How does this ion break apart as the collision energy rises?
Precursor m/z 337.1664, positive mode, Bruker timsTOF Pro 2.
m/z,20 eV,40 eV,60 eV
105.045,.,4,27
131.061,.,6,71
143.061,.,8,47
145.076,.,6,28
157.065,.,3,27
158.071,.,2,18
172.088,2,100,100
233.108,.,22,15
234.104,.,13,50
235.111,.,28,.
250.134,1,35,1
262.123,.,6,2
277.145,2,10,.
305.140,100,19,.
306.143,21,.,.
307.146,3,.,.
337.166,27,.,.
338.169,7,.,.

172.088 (C10H10N3+) becomes the base peak at high energy, while 305.140 (C18H17N4O+) holds that role at low energy.
adduct	[M+H]+
formula	C19H20N4O2
smiles	n1cccc(-c2nn(C)cc2CNc2ccc(C)c(C(=O)OC)c2)c1
